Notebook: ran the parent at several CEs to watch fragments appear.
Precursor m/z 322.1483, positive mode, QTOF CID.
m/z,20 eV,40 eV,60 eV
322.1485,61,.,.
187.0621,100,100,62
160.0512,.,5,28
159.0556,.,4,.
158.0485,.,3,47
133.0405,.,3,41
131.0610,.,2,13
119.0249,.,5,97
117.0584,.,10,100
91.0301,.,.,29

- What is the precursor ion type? [M+H]+
- Suggest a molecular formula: C15H17F2N5O
- Deduced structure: CC1CN(C(=O)Nc2ccc(-n3cccn3)nc2)CCC1(F)F
